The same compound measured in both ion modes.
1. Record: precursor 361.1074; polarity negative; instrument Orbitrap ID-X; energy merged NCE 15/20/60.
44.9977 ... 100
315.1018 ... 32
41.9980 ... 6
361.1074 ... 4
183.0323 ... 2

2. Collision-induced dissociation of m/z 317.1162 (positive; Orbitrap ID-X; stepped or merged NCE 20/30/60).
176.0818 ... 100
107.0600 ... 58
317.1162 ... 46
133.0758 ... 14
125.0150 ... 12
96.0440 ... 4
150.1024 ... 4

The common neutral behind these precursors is 316.1092 from 361.1074 as [M+HCOO]-, 316.1089 from 317.1162 as [M+H]+.
Formula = C16H17ClN4O
Fragments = from the [M+HCOO]- precursor, 315.1018 C16H16ClN4O-, 41.9980 CNO-
Smiles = O=C(NCc1ccc(Cl)cc1)NC1CN(c2ccccn2)C1
